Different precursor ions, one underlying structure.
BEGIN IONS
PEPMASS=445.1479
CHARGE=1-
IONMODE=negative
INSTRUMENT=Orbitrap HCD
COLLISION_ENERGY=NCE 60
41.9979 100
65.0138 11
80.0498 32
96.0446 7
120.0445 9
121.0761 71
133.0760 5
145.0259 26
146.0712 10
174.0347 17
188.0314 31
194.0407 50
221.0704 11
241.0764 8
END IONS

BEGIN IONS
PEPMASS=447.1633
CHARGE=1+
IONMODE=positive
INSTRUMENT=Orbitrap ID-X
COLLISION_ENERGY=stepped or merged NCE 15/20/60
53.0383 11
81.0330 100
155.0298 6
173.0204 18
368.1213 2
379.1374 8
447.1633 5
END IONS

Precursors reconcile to 446.1552 from 445.1479 as [M-H]-; 446.1560 from 447.1633 as [M+H]+.
- What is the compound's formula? C22H21F3N4O3
- Fragment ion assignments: from the [M+H]+ precursor, 379.1374 C18H18F3N4O2+; 173.0204 C8H4F3O+; 155.0298 C8H5F2O+; 81.0330 C5H5O+; 53.0383 C4H5+
- Any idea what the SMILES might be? C(=O)(NCc1ccco1)c1cc(C2CCN(C(=O)c3cccc(C(F)(F)F)c3)CC2)[nH]n1
